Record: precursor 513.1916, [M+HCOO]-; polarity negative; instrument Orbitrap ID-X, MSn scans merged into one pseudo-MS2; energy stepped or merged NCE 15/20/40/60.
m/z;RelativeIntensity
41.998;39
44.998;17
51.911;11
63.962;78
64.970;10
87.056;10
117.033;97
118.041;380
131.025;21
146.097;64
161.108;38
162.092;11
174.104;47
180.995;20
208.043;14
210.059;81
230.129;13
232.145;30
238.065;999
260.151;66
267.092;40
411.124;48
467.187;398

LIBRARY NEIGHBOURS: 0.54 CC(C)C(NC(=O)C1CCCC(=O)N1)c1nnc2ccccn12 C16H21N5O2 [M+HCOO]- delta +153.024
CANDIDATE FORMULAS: C22H29F5O5 (-0.3 ppm), C23H28N6O3S (-2.1 ppm), C23H30F6OS (+2.7 ppm), C18H37ClF3N2O2PS (-4.3 ppm), C28H27F3O3 (+4.6 ppm); 127 CHNOPSFCl formulas within 5 ppm
FORMULA: C23H28N6O3S
SMILES: C(CNC(=O)CN(C)S(=O)(=O)c1ccc2c(c1)nnn2C(C)CC)c1c[nH]c2ccccc12
